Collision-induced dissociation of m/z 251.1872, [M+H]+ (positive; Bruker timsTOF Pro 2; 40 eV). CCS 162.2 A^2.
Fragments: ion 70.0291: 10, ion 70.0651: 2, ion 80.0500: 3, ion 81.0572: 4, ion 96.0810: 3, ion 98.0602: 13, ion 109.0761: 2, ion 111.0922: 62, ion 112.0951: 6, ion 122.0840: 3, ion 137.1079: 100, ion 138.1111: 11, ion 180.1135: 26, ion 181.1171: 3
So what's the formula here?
C13H22N4O
Suggested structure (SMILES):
Cc1nn(C)c(C)c1C(C)NC(=O)N1CCCC1
